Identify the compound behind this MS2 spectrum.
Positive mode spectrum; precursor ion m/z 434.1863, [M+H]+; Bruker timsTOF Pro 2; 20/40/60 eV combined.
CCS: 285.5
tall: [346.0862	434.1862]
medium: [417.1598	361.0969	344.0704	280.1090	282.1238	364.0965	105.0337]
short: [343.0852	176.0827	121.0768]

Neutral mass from [M+H]+: 434.1863 - 1.0073 = 433.1790 Da.
Formula: C20H27N5O4S, +1.5 ppm, RDBE 10 (one of 152 candidates at 10 ppm).
Candidate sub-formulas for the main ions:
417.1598 C20H25N4O4S+, loss of ammonia (H3N)
361.0969 C16H17N4O4S+, loss of diethylamine (C4H11N)
346.0862 C16H16N3O4S+, loss of C4H12N2
344.0704 C16H14N3O4S+, loss of C4H14N2
343.0852 C16H15N4O3S+, loss of C4H13NO
176.0827 C9H10N3O+, loss of C11H18N2O3S
105.0337 C7H5O+, loss of C13H23N5O3S; benzoyl
Observed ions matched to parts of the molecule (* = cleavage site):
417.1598 *C(=O)c1cc(C2CCCN(S(=O)(=O)c3ccc(C(=O)N(CC)CC)cc3)C2)n[nH]1
361.0969 *C(=O)c1ccc(S(=O)(=O)N2CCCC(c3cc(C(N)=O)[nH]n3)C2)cc1
346.0862 *C(=O)c1ccc(S(=O)(=O)N2CCCC(c3cc(C(*)=O)[nH]n3)C2)cc1
344.0704 *C(=O)c1ccc(S(=O)(=O)N2CCCC(c3cc(C(*)=O)[nH]n3)C2)cc1
Hit: 3-{1-[4-(diethylcarbamoyl)benzenesulfonyl]piperidin-3-yl}-1H-pyrazole-5-carboxamide, C20H27N5O4S, CCN(CC)C(=O)c1ccc(S(=O)(=O)N2CCCC(c3cc(C(N)=O)[nH]n3)C2)cc1
